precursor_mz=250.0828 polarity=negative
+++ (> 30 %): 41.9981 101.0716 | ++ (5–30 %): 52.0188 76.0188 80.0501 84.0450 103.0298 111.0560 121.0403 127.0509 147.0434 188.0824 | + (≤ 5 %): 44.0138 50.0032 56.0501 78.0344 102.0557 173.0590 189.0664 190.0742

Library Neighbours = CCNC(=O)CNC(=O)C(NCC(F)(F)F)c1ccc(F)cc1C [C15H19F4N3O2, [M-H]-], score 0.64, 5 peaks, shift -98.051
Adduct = [M-H]-
Formula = C11H13N3O4
Fragments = 111.0560 C5H7N2O-, 101.0716 C4H9N2O-, 41.9981 CNO-
Smiles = O=C(O)c1ccc(C(=O)NC(C)(C)C(N)=O)nc1
Instrument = Orbitrap ID-X
Collision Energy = 60% (normalized)
